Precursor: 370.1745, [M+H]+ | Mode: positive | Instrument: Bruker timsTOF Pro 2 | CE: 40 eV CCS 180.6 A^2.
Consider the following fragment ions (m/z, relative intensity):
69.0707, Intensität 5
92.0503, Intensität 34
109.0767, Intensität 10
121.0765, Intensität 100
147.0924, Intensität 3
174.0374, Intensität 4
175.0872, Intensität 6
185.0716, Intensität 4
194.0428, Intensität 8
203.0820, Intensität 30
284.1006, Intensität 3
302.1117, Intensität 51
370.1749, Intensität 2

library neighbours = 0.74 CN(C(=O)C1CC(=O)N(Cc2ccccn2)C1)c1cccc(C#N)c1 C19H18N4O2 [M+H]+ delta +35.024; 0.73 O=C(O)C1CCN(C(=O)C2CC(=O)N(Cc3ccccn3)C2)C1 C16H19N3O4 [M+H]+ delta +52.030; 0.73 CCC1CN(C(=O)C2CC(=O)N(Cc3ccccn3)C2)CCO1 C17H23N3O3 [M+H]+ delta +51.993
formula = C18H22F3N3O2
precursor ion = C18H23F3N3O2+
fragments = 302.1117 C13H15F3N3O2+, 203.0820 C11H11N2O2+, 194.0428 C7H7F3NO2+, 121.0765 C7H9N2+, 69.0707 C5H9+
smiles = CC(C1CC1)N(CC(F)(F)F)C(=O)C1CC(=O)N(Cc2ccccn2)C1
name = N-(1-cyclopropylethyl)-5-oxo-1-[(pyridin-2-yl)methyl]-N-(2,2,2-trifluoroethyl)pyrrolidine-3-carboxamide
